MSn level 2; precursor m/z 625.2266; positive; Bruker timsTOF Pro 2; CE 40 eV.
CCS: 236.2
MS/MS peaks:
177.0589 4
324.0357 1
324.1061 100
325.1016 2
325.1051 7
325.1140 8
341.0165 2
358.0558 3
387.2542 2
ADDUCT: [2M+Na]+
FORMULA: C14H15N5O3
FRAGMENTS: 324.1061 C14H15N5NaO3+
